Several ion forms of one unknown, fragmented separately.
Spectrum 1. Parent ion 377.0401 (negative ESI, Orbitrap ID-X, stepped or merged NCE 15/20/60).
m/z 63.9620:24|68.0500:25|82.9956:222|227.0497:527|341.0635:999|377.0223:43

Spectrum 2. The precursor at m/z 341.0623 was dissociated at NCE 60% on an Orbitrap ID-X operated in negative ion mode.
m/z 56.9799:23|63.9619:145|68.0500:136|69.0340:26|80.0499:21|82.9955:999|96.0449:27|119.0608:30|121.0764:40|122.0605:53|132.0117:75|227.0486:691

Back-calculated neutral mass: 342.0707 from 377.0401 as [M+Cl]-, 342.0696 from 341.0623 as [M-H]-.
{"formula": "C14H18N2O4S2", "fragments": "from the [M+Cl]- precursor, 341.0635 C14H17N2O4S2-, 227.0497 C9H11N2O3S-, 82.9956 C4H3S-", "smiles": "Cc1noc(C)c1S(=O)(=O)NC1(c2cccs2)CCOCC1"}
